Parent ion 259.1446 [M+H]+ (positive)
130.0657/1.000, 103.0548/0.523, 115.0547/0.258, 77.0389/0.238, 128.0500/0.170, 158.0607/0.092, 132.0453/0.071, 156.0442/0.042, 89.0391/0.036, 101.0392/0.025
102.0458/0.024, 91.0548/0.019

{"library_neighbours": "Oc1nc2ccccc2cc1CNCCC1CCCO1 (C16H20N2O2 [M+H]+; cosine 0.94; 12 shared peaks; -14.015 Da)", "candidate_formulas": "C15H18N2O2 (+1.9 ppm), C12H22ClF3 (+4.3 ppm), C13H23O3P (-4.5 ppm); 13 CHNOPSFCl formulas within 10 ppm", "formula": "C15H18N2O2", "fragments": "130.0657 C9H8N+; 128.0500 C9H6N+; 77.0389 C6H5+", "diagnostic_ions": "77.0389 = phenyl", "smiles": "Oc1nc2ccccc2cc1CNC1CCCOC1", "name": "3-{[(oxan-3-yl)amino]methyl}quinolin-2-ol", "instrument": "Bruker timsTOF Pro 2", "collision_energy": "60 eV", "ccs": "159.8"}
